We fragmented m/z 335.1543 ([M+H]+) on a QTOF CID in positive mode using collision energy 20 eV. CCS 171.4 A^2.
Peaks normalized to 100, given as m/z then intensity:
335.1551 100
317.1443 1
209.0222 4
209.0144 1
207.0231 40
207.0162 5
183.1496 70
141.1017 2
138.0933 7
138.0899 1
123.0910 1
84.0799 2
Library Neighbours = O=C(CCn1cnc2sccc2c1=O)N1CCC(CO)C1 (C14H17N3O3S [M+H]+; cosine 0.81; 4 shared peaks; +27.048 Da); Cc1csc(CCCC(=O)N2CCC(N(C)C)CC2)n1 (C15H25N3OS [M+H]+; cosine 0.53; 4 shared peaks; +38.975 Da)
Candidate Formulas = C16H22N4O2S (+2.0 ppm), C9H25ClFN6O2P (+6.3 ppm), C11H20F2N8S (-8.8 ppm); 53 CHNOPSFCl formulas within 10 ppm
Formula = C16H22N4O2S
Groups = amide, tertiary amine, pyrrolidine, thiophene, pyrimidine
Smiles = CC1CN(C(=O)CCn2cnc3sccc3c2=O)CC1N(C)C
